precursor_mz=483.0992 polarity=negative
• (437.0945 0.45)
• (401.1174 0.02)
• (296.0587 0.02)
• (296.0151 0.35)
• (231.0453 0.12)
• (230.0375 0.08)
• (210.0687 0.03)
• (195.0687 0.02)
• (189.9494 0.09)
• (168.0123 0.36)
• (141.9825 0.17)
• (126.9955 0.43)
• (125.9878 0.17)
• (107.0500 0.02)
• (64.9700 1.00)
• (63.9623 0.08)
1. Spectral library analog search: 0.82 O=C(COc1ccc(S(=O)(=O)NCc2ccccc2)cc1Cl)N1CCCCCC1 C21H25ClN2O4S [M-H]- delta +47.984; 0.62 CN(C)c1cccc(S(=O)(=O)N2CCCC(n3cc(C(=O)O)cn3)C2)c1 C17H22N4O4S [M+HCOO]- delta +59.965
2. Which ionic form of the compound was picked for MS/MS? [M+HCOO]-
3. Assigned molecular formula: C20H23ClN2O5S
4. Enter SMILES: C(Oc1ccc(S(=O)(=O)NCc2ccccc2)cc1Cl)C(=O)NCC1CCCO1
5. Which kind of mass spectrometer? Orbitrap ID-X, MSn scans merged into one pseudo-MS2
6. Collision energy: NCE 15/20/40/60 merged
